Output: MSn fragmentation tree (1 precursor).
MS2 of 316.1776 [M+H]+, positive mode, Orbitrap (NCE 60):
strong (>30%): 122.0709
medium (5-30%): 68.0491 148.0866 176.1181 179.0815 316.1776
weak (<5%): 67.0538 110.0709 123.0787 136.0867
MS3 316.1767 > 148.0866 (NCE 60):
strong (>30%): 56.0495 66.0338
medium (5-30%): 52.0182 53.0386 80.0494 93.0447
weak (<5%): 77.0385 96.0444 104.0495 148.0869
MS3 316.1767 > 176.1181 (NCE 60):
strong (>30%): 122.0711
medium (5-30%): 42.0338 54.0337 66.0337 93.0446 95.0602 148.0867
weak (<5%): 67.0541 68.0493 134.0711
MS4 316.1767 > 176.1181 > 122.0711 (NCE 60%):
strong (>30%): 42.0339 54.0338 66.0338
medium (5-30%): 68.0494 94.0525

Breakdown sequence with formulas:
C16H22N5O2+ -(C8H12N2O2)-> C8H10N3+
C16H22N5O2+ -(C6H8N2O2)-> C10H14N3+ -(C4H6)-> C6H8N3+
{"formula": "C16H21N5O2", "smiles": "Cc1cc(N2CCC(N3CC(=O)N(C4CC4)C3=O)CC2)ncn1"}
